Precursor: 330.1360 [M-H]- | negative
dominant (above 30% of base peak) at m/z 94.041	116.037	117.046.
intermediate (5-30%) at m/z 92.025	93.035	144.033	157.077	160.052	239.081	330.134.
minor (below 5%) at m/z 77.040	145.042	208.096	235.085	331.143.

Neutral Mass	331.1433
Formula	C19H17N5O
Fragments	239.081 C12H9N5O-, 160.052 C8H6N3O-, 157.077 C10H9N2-, 117.046 C7H5N2-, 116.037 C7H4N2-, 94.041 C4H4N3-, 92.025 C4H2N3-
Smiles	O=C(NCc1nccn1Cc1ccccc1)c1cccc2cn[nH]c12
Instrument	Bruker timsTOF Pro 2
Collision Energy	40 eV
Ccs	176.4
